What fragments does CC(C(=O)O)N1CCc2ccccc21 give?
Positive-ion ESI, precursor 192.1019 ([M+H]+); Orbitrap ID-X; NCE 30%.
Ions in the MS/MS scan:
mz,intensity
119.073,100
146.096,25
118.065,5
192.102,3
